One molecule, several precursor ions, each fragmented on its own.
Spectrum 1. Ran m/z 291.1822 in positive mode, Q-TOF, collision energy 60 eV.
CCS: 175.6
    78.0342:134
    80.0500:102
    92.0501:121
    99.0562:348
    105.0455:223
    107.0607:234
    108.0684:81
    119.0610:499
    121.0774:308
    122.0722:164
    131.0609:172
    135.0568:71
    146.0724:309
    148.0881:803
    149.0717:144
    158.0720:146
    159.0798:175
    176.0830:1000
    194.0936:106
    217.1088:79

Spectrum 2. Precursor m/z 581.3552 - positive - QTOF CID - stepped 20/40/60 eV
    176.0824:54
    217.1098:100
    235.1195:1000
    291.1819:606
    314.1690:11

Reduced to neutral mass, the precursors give 290.1749 from 291.1822 as [M+H]+; 290.1740 from 581.3552 as [2M+H]+.
Which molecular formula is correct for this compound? C15H22N4O2
Write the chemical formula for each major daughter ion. from the [2M+H]+ precursor, 291.1819 C15H23N4O2+, 235.1195 C11H15N4O2+, 217.1098 C11H13N4O+, 176.0824 C9H10N3O+
Structure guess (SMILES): CN(C(=O)c1cc(N2CCNC(=O)C2)ccn1)C(C)(C)C
What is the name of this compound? N-tert-butyl-N-methyl-4-(3-oxopiperazin-1-yl)pyridine-2-carboxamide
